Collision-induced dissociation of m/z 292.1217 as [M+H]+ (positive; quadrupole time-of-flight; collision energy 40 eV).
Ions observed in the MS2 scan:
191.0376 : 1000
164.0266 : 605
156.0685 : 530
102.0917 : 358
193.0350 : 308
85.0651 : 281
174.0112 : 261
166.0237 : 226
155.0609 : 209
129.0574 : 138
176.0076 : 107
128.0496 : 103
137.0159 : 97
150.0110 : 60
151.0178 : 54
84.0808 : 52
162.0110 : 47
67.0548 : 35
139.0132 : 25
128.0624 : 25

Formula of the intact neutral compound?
C15H18ClN3O
Enter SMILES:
Clc1ccc(-c2n[nH]cc2CNCC2CCCO2)cc1
